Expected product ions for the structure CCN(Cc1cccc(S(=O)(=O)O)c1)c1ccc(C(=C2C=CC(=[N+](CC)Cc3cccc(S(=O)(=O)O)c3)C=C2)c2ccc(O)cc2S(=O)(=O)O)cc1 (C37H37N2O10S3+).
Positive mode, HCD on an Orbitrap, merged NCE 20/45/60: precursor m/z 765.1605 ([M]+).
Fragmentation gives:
(91.054,7) (107.049,8) (120.044,30) (136.076,15) (171.011,100) (208.076,10) (224.071,15) (252.102,14) (284.107,9) (288.033,63) (300.139,31) (306.080,42) (311.155,7) (327.150,10) (328.157,9) (343.181,8)
